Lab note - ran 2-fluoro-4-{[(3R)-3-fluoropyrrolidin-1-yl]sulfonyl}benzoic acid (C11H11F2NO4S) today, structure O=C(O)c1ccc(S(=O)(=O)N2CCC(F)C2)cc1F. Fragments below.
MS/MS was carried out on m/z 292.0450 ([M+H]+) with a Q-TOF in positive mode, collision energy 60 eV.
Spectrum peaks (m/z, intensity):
strong (over 30%): 83.0296. medium (5 to 30%): 93.0136 [C6H2F+] / 88.0566 [C4H7FN+] / 68.0496 [C4H6N+]. weak (up to 5%): 121.0099 / 111.0233 / 89.0655 [C4H8FN+].
CCS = 158.6
